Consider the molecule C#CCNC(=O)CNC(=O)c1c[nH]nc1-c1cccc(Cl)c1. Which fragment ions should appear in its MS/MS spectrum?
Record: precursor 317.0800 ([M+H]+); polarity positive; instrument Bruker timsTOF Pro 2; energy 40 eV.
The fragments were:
[
149.0203|0.03
150.0125|0.03
150.0159|0.05
162.0080|0.03
170.0465|0.07
178.0072|0.11
205.0180|1.00 <C10H6ClN2O+>
206.0160|0.04
207.0093|0.05
]
CCS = 174.9
